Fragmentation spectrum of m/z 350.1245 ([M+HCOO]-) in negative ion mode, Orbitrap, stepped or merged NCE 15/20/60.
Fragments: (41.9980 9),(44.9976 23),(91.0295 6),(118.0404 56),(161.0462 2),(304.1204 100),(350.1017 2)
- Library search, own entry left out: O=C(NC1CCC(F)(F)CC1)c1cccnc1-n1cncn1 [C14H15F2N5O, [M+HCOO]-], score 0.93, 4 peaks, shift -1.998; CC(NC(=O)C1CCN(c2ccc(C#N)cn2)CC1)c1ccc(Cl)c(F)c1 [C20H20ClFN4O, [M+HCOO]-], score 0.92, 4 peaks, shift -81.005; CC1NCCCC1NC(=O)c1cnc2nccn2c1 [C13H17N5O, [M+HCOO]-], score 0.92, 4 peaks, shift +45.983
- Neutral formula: C17H15N5O
- Fragment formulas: 304.1204 C17H14N5O-; 118.0404 C6H4N3-; 41.9980 CNO-
- Neutral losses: CH2O2 (formic acid from the adduct) to 304.1204
- Any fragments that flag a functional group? 41.9980 = cyanate
- RDBE: 13
- What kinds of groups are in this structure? amide, benzene ring, indole, imidazole
- Connectivity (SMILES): O=C(NCCc1c[nH]c2ccccc12)c1ccc2nccn2n1
